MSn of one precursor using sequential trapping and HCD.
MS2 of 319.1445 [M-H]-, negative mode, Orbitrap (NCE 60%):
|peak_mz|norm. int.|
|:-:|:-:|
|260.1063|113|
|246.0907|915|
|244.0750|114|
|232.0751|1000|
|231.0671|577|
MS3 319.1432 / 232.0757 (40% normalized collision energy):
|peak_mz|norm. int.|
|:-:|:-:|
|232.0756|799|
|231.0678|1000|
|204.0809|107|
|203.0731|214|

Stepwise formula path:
C20H19N2O2-, minus C4H9NO gives C16H10NO-
Q: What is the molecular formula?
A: C20H20N2O2
Q: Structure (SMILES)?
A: COc1cccc(-c2[nH]c3ccccc3c2C2CCC(=O)N2C)c1
